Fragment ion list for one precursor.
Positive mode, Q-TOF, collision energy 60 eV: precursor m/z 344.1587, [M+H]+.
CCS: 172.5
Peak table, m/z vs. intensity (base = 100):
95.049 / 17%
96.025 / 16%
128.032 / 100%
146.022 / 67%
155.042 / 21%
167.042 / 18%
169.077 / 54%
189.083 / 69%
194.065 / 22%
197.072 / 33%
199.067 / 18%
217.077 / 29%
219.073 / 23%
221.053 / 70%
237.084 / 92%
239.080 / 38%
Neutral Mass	343.1508
Fragments	239.080 C14H11N2O2+, 237.084 C12H11F2N2O+, 217.077 C12H10FN2O+, 169.077 C11H9N2+, 146.022 C6H3F3N+
Formula	C16H20F3N3O2
Groups	amide, aniline nitrogen, pyridine, morpholine, pyrrolidine, trifluoromethyl
Smiles	FC(F)(F)c1cccnc1N1CC(C)C(C(=O)N2CCOCC2)C1
